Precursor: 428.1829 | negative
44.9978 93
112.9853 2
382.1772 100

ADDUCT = [M+HCOO]-
CANDIDATE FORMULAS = C13H27ClFN7O3 (-0.3 ppm), C21H25N3O4 (+0.5 ppm), C16H28F3N3O2S (-1.9 ppm); 33 CHNOPSFCl formulas within 5 ppm
FORMULA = C21H25N3O4
SMILES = CCCC(=O)Nc1ccc2c(c1)CN(C(=O)c1ccco1)C(C(=O)N(C)C)C2
NAME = 7-BUTANAMIDO-2-(FURAN-2-CARBONYL)-N,N-DIMETHYL-1,2,3,4-TETRAHYDROISOQUINOLINE-3-CARBOXAMIDE
INSTRUMENT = Orbitrap ID-X
COLLISION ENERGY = NCE 15
